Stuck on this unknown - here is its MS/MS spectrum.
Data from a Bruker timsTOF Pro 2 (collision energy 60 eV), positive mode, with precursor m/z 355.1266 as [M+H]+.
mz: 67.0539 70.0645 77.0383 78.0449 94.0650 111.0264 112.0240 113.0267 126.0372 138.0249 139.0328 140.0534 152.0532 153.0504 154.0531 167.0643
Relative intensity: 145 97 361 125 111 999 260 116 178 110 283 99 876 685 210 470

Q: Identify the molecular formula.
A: C15H22N4O2S2
Q: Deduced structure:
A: Cc1nc2c(s1)C(N(C)S(=O)(=O)c1c[nH]c(C(C)C)n1)CCC2
